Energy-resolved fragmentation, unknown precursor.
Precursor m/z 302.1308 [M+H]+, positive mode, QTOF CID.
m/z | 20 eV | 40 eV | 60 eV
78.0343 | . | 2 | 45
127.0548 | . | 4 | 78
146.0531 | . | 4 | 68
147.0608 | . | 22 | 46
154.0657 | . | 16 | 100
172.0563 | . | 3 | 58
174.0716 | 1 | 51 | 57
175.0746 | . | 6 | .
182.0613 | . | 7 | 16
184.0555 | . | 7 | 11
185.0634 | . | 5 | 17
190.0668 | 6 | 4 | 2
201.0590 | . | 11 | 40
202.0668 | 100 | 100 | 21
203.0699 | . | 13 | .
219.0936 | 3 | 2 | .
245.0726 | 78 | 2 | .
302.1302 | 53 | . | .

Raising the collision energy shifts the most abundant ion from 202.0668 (C12H9FNO+) to 154.0657 (C11H8N+).
Fragments: 245.0726 C13H10FN2O2+; 202.0668 C12H9FNO+; 201.0590 C12H8FNO+; 185.0634 C12H8FN+; 184.0555 C12H7FN+; 174.0716 C11H9FN+; 172.0563 C11H7FN+; 154.0657 C11H8N+
Formula: C16H16FN3O2
Smiles: O=C(NCc1cccnc1Oc1cccc(F)c1)NC1CC1
Name: 3-cyclopropyl-1-{[2-(3-fluorophenoxy)pyridin-3-yl]methyl}urea
